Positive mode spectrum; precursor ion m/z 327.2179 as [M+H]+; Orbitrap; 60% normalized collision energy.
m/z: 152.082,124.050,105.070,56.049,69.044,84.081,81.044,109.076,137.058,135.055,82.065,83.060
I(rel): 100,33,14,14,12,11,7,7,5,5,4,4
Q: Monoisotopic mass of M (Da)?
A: 326.2107
Q: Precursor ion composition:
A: C19H27N4O+
Q: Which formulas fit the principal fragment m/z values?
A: 152.082 C7H10N3O+; 124.050 C5H6N3O+; 105.070 C8H9+; 69.044 C3H5N2+; 56.049 C3H6N+
Q: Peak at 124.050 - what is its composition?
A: C5H6N3O+
Q: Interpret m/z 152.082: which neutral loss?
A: C12H17N
Q: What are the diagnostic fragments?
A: 84.081 = tetrahydropyridinium (piperidine type)
Q: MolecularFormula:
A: C19H26N4O
Q: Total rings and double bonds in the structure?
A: 9
Q: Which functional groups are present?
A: urea; benzene ring; piperidine; pyrazole
Q: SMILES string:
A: CCc1nn(C)cc1NC(=O)N1CCC(c2ccccc2C)CC1
